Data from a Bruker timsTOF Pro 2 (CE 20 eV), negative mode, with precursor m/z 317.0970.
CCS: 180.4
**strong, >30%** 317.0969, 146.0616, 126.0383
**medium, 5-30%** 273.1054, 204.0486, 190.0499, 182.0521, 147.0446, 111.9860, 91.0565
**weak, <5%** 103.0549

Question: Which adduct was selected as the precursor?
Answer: [M-H]-
Question: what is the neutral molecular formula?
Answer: C16H18N2O3S
Question: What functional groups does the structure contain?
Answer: carboxylic acid; amide; benzene ring; thiazole
Question: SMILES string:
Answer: CCCc1ncc(C(=O)NC(Cc2ccccc2)C(=O)O)s1
Question: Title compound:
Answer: (2R)-3-phenyl-2-[(2-propyl-1,3-thiazol-5-yl)formamido]propanoic acid
